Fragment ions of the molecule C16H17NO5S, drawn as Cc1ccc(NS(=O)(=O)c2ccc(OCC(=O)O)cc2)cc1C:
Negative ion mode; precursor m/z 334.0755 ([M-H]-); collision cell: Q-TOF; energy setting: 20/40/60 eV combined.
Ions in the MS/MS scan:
Product m/z;abundance
92.0259;20
93.0336;11
108.0209;26
119.0737;6
155.9886;16
276.0705;100
